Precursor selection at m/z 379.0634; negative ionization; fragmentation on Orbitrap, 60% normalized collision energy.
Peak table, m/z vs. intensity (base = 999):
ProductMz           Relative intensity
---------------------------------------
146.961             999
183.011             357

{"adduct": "[M+Cl]-", "candidate_formulas": "C16H16N4O3S (-0.9 ppm), C9H10F6N8 (+2.1 ppm), C13H14F2N4O5 (+2.2 ppm), C10H18ClF5N2O3 (+4.0 ppm), C13H23ClFO5P (-4.6 ppm); 45 CHNOPSFCl formulas within 5 ppm", "formula": "C16H16N4O3S"}
